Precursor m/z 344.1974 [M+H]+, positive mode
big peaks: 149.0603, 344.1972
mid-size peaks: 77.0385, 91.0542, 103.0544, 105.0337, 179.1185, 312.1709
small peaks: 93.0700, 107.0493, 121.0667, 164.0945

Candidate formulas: C19H25N3O3 (+1.5 ppm), C18H30ClNO3 (-3.8 ppm), C15H31ClFNO4 (-7.1 ppm), C16H29N3O3S (-8.3 ppm); 39 CHNOPSFCl formulas within 10 ppm. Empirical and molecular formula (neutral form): C19H25N3O3. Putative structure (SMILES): COc1c(C2CCCN2Cc2cccc3c2OCCO3)c(C)nn1C. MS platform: Bruker timsTOF Pro 2. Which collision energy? 20/40/60 eV combined. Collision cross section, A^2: 175.4.
